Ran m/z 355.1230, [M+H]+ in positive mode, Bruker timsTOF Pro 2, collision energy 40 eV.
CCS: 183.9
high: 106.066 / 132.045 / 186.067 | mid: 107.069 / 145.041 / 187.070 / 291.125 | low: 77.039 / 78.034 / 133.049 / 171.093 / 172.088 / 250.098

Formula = C18H18N4O2S
Smiles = Cc1c(C(=O)Nc2ccccc2CS(C)=O)cnn1-c1ccccn1
